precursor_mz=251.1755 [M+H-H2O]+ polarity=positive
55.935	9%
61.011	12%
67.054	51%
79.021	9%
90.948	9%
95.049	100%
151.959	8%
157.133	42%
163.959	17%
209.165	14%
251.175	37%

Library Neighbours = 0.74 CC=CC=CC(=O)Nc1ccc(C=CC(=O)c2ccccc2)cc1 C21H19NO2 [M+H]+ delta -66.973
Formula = C14H24N2O3
Precursor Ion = C14H23N2O2+
Smiles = CC(=O)N1CCC(CN(C)C(=O)C2(O)CCCC2)C1
Instrument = Orbitrap ID-X
Collision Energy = stepped or merged NCE 20/30/60
